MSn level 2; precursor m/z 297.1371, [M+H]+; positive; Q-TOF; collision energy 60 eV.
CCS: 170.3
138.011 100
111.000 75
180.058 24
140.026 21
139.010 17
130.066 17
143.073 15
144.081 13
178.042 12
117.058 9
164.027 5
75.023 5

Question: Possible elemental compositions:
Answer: C15H21ClN2O2 (+2.3 ppm), C11H19F3N4S (+5.3 ppm), C12H21FO7 (+9.1 ppm); 29 CHNOPSFCl formulas within 10 ppm
Question: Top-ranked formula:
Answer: C15H21ClN2O2
Question: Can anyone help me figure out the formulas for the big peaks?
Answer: 180.058 C10H11ClN+; 178.042 C10H9ClN+; 144.081 C10H10N+; 143.073 C10H9N+; 140.026 C7H7ClN+; 138.011 C7H5ClN+; 130.066 C9H8N+; 111.000 C6H4Cl+
Question: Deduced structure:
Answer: CC(C)(CO)NC(=O)C1CCN(c2ccccc2Cl)C1
